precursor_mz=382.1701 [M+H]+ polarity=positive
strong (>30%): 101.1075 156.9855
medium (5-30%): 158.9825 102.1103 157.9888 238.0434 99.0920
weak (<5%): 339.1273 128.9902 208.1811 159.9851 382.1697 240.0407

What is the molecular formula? C19H25ClFN3O2. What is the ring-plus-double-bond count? 8. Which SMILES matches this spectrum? CN1CCN(C(=O)CC2CCN(C(=O)c3ccc(F)c(Cl)c3)CC2)CC1. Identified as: 2-[1-(3-chloro-4-fluorobenzoyl)piperidin-4-yl]-1-(4-methylpiperazin-1-yl)ethan-1-one. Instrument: Bruker timsTOF Pro 2. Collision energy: 40 eV. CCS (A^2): 185.3.
